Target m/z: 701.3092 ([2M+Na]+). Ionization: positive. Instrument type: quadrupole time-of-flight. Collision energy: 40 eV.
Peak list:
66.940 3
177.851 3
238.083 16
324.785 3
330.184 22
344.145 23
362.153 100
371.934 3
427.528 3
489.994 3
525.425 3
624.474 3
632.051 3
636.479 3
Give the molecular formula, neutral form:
C19H21N3O3
How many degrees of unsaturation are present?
11
Output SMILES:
COc1ccnc(NC(=O)C(c2ccccc2)N2CCCCC2=O)c1
